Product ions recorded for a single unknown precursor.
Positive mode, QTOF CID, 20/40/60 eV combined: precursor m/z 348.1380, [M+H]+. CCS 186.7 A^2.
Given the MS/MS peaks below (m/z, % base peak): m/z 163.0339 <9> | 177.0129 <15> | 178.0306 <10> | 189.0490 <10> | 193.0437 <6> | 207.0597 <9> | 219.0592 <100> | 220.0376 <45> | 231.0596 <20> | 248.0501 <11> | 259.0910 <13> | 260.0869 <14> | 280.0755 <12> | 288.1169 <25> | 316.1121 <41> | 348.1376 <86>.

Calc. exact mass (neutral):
347.1304
Formula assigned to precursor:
C17H22N3O3S+
Determine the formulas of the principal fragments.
316.1121 C16H18N3O2S+; 288.1169 C15H18N3OS+; 280.0755 C12H14N3O3S+; 260.0869 C13H14N3OS+; 248.0501 C11H10N3O2S+; 207.0597 C10H11N2OS+; 177.0129 C8H5N2OS+; 163.0339 C8H7N2S+
Calculated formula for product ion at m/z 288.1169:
C15H18N3OS+
Losses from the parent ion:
CH4O (methanol) to 316.1121
Determine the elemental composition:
C17H21N3O3S
Rings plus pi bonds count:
9
Functional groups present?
amide; methoxy; thiophene; pyrimidine
Connectivity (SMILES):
COCc1nc(OC)c2c(C)c(C(=O)N3CCC34CCC4)sc2n1
